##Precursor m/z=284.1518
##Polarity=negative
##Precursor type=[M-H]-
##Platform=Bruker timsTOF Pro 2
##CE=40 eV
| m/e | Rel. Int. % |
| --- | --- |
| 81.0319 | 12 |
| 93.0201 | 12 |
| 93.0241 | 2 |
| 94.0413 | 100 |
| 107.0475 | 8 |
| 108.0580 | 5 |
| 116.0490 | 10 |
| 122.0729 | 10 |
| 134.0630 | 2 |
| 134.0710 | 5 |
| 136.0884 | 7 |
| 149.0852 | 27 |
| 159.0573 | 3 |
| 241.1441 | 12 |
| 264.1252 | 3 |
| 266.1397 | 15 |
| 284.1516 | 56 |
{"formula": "C15H19N5O", "groups": "amide; tertiary amine; benzene ring; piperidine", "smiles": "NC(=O)c1cccc(CN2CCCCC2c2nc[nH]n2)c1"}
